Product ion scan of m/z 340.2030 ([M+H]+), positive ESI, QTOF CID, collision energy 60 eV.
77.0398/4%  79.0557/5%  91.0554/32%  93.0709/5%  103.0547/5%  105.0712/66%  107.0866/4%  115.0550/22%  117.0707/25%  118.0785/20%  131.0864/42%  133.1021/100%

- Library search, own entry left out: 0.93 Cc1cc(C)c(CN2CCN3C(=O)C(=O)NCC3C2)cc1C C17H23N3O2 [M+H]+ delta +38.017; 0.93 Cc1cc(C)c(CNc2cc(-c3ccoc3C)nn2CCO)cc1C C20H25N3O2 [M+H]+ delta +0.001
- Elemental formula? C20H25N3O2
- SMILES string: Cc1ccc(C)c(C(C)NC(=O)CNC(=O)NCc2ccccc2)c1
